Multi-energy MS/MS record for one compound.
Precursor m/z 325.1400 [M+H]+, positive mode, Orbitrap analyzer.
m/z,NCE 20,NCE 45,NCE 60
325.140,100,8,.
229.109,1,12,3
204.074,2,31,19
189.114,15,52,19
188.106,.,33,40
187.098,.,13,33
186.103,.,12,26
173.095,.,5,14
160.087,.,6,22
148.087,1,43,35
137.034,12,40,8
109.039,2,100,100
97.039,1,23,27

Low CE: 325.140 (C16H17N6O2+) most intense. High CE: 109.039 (C5H5N2O+) most intense.
Fragments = 229.109 C12H13N4O+; 189.114 C10H13N4+; 187.098 C10H11N4+; 160.087 C9H10N3+; 137.034 C6H5N2O2+; 109.039 C5H5N2O+; 97.039 C4H5N2O+
Formula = C16H16N6O2
Smiles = Cn1cc(-c2cc(CNC(=O)Cn3ncccc3=O)ccn2)cn1
